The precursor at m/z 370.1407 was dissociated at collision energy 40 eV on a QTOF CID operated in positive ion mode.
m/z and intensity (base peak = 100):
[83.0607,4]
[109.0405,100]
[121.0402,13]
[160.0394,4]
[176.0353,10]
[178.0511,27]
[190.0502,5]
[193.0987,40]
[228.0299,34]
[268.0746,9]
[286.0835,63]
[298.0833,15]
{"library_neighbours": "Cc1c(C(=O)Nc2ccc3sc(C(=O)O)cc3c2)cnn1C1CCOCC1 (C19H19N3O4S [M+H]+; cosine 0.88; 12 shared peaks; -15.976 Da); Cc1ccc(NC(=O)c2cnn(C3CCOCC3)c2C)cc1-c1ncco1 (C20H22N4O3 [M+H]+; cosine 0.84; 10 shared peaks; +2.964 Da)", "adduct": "[M+H]+", "candidate_formulas": "C13H24ClF4NO4 (+1.2 ppm), C19H19N3O5 (+2.6 ppm), C10H18F3N9OS (+7.3 ppm), C9H20F5N7OS (-9.7 ppm); 90 CHNOPSFCl formulas within 10 ppm", "formula": "C19H19N3O5", "fragments": "298.0833 C15H12N3O4+; 286.0835 C14H12N3O4+; 193.0987 C10H13N2O2+; 190.0502 C10H8NO3+; 178.0511 C9H8NO3+; 176.0353 C9H6NO3+; 121.0402 C6H5N2O+; 109.0405 C5H5N2O+", "smiles": "Cc1c(C(=O)Nc2ccc3oc(C(=O)O)cc3c2)cnn1C1CCOCC1"}
